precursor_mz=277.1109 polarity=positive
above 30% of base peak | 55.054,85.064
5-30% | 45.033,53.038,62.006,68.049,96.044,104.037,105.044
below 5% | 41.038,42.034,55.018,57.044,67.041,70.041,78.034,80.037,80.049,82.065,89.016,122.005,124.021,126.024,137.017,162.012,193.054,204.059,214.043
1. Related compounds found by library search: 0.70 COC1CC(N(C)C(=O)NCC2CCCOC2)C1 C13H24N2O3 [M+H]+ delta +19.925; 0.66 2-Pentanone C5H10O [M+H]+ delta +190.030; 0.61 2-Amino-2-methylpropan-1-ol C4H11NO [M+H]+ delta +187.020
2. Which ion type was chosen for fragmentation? [M+H]+
3. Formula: C13H16N4OS
4. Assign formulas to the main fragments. 193.054 C8H9N4S+, 96.044 C5H6NO+, 85.064 C5H9O+, 78.034 C5H4N+, 68.049 C4H6N+, 55.054 C4H7+, 53.038 C4H5+, 45.033 C2H5O+
5. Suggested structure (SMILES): COC1CC(N(C)c2nnc(-c3ccccn3)s2)C1
6. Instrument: Orbitrap ID-X
7. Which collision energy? 60% (normalized)
